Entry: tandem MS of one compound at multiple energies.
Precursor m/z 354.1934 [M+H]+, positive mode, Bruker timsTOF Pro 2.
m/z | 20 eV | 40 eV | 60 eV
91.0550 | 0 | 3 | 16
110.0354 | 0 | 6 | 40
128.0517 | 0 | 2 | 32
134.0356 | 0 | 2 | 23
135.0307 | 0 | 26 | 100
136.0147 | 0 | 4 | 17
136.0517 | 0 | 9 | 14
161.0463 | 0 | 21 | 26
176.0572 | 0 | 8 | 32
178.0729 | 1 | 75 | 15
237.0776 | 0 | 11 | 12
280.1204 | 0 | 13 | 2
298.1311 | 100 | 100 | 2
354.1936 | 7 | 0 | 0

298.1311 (C15H16N5O2+) dominates at low energy and 135.0307 (C5H3N4O+) at high energy.
Fragments	298.1311 C15H16N5O2+, 280.1204 C15H14N5O+, 237.0776 C13H9N4O+, 178.0729 C7H8N5O+, 176.0572 C7H6N5O+, 161.0463 C7H5N4O+, 135.0307 C5H3N4O+, 128.0517 C9H6N+
Formula	C19H23N5O2
Smiles	CC(C)(C)n1ncc2c(=O)[nH]c(N3CCOC(c4ccccc4)C3)nc21
